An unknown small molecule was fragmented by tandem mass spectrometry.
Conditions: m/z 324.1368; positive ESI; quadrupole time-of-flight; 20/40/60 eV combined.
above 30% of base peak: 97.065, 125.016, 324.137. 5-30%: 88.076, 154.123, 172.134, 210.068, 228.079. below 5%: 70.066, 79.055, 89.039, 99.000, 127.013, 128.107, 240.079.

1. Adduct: [M+H]+
2. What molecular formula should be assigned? C17H22ClNO3
3. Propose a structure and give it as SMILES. CC1CN(C(=O)Cc2ccccc2Cl)CC2(CCOC2C)O1
